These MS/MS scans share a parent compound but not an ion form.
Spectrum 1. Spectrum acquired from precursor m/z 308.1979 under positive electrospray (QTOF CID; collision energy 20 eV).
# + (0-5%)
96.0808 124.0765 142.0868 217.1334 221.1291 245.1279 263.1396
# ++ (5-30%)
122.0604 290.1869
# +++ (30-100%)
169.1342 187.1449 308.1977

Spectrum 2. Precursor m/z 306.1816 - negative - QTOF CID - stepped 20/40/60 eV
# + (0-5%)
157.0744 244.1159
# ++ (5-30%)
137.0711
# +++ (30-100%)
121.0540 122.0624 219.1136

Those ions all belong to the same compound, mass 307.1906 from 308.1979 as [M+H]+, 307.1889 from 306.1816 as [M-H]-.
Molecular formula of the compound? C16H25N3O3. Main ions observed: from the [M+H]+ precursor, 290.1869 C16H24N3O2+; 221.1291 C12H17N2O2+; 187.1449 C9H19N2O2+; 169.1342 C9H17N2O+; 122.0604 C7H8NO+. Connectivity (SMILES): CN(C)C(=O)CC1(O)CCCN(Cc2nc(C)ccc2O)C1.
